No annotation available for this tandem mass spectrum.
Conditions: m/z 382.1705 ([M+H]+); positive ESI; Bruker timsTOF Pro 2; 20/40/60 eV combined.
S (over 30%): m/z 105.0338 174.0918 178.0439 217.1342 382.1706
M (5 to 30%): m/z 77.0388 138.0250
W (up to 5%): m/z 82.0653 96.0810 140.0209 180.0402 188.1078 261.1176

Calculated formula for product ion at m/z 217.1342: C13H17N2O+. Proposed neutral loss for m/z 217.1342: C7H7N3S. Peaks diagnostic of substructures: 105.0338 = benzoyl; 77.0388 = phenyl. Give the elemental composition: C20H23N5OS. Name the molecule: N-(1-{[4-(1-methyl-1H-pyrazol-4-yl)-1,3-thiazol-2-yl]methyl}piperidin-4-yl)benzamide. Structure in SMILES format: Cn1cc(-c2csc(CN3CCC(NC(=O)c4ccccc4)CC3)n2)cn1.
